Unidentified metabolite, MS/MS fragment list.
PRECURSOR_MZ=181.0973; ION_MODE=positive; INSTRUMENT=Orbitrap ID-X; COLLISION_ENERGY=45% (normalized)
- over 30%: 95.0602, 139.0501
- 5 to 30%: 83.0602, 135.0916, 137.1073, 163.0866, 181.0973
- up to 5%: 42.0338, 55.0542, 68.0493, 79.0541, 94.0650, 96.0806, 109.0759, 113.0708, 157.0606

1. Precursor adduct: [M+H]+
2. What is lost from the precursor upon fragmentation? CO2 (carbon dioxide) to 137.1073
3. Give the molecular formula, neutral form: C9H12N2O2
4. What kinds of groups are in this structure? carboxylic acid; pyrazole
5. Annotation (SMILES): Cn1nc2c(c1C(=O)O)CCCC2
